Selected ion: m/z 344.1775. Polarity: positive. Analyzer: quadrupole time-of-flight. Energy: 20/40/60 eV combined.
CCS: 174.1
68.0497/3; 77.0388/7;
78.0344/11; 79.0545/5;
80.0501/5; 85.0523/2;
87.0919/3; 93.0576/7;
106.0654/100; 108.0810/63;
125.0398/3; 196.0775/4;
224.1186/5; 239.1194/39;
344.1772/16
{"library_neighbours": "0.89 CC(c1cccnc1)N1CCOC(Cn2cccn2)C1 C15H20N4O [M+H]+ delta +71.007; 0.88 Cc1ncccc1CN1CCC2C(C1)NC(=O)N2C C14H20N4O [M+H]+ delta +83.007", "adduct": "[M+H]+", "neutral_mass": "343.1696", "formula": "C19H22FN3O2", "fragments": "239.1194 C12H16FN2O2+, 108.0810 C7H10N+, 106.0654 C7H8N+, 93.0576 C6H7N+, 77.0388 C6H5+", "smiles": "CC(c1cccnc1)N1CCN(C(=O)COc2ccccc2F)CC1", "name": "2-(2-fluorophenoxy)-1-{4-[1-(pyridin-3-yl)ethyl]piperazin-1-yl}ethan-1-one"}
